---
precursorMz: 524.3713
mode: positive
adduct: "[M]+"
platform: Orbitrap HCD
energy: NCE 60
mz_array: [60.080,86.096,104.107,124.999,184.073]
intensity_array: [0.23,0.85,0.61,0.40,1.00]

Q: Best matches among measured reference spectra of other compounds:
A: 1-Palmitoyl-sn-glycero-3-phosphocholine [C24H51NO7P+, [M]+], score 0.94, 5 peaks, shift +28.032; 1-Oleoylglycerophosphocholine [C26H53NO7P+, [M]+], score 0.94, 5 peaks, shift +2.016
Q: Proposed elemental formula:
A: C26H55NO7P+
Q: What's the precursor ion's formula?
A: C26H55NO7P+
Q: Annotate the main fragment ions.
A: 184.073 C5H15NO4P+; 124.999 C2H6O4P+; 104.107 C5H14NO+; 86.096 C5H12N+; 60.080 C3H10N+
Q: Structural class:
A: Lipids and lipid-like molecules > Glycerophospholipids
Q: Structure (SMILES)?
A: CCCCCCCCCCCCCCCCCC(=O)OCC(O)COP(=O)(O)OCC[N+](C)(C)C
